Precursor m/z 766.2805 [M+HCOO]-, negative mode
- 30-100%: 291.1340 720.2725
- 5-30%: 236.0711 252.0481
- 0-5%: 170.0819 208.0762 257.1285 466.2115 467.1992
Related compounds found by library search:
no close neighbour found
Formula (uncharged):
C41H43N3O7S
Formula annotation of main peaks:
720.2725 C41H42N3O7S-; 291.1340 C15H19N2O4-; 252.0481 C15H10NOS-
Which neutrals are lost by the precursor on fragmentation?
CH2O2 (formic acid from the adduct) to 720.2725
Resolved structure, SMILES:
O=C(CCCCCCC(=O)Nc1ccc(C2OC(CSc3nc(-c4ccccc4)c(-c4ccccc4)o3)CC(c3ccc(CO)cc3)O2)cc1)NO
State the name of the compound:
Tubacin
Instrument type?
Orbitrap ID-X
CE:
20% (normalized)
